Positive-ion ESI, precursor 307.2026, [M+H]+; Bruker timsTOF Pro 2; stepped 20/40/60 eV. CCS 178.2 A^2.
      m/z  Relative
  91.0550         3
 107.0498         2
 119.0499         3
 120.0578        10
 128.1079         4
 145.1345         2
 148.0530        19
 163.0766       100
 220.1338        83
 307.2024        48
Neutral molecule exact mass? 306.1943
Composition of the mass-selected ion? C17H27N2O3+
What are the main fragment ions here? 220.1338 C13H18NO2+, 163.0766 C10H11O2+, 148.0530 C9H8O2+
Peak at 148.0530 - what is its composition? C9H8O2+
What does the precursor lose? C4H9NO (morpholine) to 220.1338
Characteristic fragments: 91.0550 = benzyl/tropylium
Which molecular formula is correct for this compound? C17H26N2O3
RDBE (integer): 6
Notes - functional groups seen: amide, phenol, tertiary amine, benzene ring, morpholine
Structure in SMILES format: c1(C(=O)NCC(C)N2CCOCC2)ccc(C(C)C)cc1O
